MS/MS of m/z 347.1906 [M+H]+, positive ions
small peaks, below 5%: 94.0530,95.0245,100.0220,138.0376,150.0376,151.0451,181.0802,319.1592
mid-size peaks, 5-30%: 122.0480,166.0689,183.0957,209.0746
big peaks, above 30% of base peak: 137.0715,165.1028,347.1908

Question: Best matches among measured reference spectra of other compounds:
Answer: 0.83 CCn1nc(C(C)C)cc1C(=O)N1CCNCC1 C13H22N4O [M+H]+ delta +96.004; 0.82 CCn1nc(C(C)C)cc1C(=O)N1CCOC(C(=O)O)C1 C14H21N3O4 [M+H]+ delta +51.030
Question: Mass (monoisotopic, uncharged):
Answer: 346.1827
Question: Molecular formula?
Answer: C18H26N4OS
Question: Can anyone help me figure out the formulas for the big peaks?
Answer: 319.1592 C16H23N4OS+, 209.0746 C10H13N2OS+, 183.0957 C9H15N2S+, 166.0689 C9H12NS+, 165.1028 C9H13N2O+, 137.0715 C7H9N2O+, 122.0480 C6H6N2O+, 94.0530 C5H6N2+
Question: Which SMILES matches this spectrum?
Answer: CCn1nc(C(C)C)cc1C(=O)N1CCC(c2ncc(C)s2)CC1
Question: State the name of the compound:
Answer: 1-[1-ethyl-3-(propan-2-yl)-1H-pyrazole-5-carbonyl]-4-(5-methyl-1,3-thiazol-2-yl)piperidine
Question: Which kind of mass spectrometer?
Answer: Bruker timsTOF Pro 2
Question: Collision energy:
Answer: stepped 20/40/60 eV
Question: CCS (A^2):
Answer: 192.5
